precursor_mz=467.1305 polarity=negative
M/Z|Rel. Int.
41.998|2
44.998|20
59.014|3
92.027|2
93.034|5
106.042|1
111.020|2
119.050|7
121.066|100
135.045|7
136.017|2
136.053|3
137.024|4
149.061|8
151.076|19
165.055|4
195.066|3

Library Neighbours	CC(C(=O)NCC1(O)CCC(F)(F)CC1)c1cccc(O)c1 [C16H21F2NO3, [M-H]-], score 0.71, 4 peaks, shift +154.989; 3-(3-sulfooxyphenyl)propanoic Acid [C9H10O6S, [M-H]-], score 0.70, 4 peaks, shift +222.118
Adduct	[M+HCOO]-
Candidate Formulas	C19H22N2O9 (-0.6 ppm), C20H23FN2O5S (+2.7 ppm), C12H28ClFN6O3S2 (-3.3 ppm); 112 CHNOPSFCl formulas within 5 ppm
Formula	C19H22N2O9
Class	Nucleosides, nucleotides, and analogues / Pyrimidine nucleosides
Name	kipukasin E
Smiles	O=c1ccn(C2OC(CO)C(O)C2OC(=O)c2c(C)cc(OC)cc2OC)c(=O)[nH]1
Instrument	Orbitrap ID-X
Collision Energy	60% (normalized)
